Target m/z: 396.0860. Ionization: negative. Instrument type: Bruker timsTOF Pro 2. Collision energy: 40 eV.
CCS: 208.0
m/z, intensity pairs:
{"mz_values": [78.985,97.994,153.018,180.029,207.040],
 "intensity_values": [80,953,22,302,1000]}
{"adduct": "[M-H]-", "formula": "C17H20FN3O3S2", "groups": "sulfone; urea; benzene ring; pyrrolidine; thiazole; aryl fluoride", "smiles": "CS(=O)(=O)CC1CCCN1C(=O)Nc1ncc(Cc2ccc(F)cc2)s1"}
